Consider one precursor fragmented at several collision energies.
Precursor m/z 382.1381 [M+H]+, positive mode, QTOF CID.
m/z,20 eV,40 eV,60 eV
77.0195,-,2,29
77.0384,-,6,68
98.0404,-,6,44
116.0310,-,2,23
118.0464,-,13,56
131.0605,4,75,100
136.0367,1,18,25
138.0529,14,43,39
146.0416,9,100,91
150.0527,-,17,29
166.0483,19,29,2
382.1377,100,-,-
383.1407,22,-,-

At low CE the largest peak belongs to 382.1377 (C18H19F3N3O3+); by high CE, 131.0605 (C8H7N2+) is largest.
FRAGMENTS	166.0483 C6H7F3NO+; 150.0527 C6H7F3N+; 146.0416 C6H6F2NO+; 138.0529 C5H7F3N+; 136.0367 C5H5F3N+; 131.0605 C8H7N2+; 118.0464 C5H6F2N+; 116.0310 C5H4F2N+
FORMULA	C18H18F3N3O3
NAME	1-[3-(3-phenyl-1,2,4-oxadiazol-5-yl)-3-(trifluoromethyl)pyrrolidin-1-yl]-2-(prop-2-en-1-yloxy)ethan-1-one
SMILES	C=CCOCC(=O)N1CCC(c2nc(-c3ccccc3)no2)(C(F)(F)F)C1
